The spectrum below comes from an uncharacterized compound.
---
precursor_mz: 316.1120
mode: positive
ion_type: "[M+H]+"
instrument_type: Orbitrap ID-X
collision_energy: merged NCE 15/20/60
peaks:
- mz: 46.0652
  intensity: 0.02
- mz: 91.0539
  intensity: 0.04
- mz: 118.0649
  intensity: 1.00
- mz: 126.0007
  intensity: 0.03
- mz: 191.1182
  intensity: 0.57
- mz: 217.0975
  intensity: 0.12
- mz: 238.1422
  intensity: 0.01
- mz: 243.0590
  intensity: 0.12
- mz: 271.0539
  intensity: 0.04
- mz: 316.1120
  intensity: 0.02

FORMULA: C16H17N3O2S
SMILES: CCNC(=O)C1Cc2ccccc2N1C(=O)Nc1cccs1
